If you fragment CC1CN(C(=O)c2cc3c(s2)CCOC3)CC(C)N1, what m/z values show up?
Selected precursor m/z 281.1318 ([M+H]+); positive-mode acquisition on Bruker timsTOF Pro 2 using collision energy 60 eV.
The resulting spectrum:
65.0387 = 16
68.9794 = 7
108.0027 = 6
109.0110 = 100
137.0059 = 99
167.0163 = 9
Collision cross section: 169.7
